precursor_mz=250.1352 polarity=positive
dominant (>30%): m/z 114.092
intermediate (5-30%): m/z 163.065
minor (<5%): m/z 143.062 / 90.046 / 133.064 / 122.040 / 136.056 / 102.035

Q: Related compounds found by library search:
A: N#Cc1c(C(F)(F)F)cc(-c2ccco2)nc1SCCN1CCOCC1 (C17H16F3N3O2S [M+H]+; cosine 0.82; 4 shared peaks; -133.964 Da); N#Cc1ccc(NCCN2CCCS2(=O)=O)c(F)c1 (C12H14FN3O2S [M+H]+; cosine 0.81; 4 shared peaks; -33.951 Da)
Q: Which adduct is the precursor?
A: [M+H]+
Q: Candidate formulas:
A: C13H16FN3O (+0.7 ppm), C12H21ClFNO (-6.6 ppm), C8H19N5O2S (+7.9 ppm), C13H19N3S (-8.2 ppm); 10 CHNOPSFCl formulas within 10 ppm
Q: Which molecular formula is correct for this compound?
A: C13H16FN3O
Q: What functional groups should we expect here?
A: amide; aniline nitrogen; nitrile; benzene ring; aryl fluoride
Q: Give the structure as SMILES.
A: CC(C)C(=O)NCCNc1ccc(C#N)cc1F
Q: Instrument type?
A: Bruker timsTOF Pro 2
Q: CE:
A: 40 eV
Q: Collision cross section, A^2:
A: 161.5
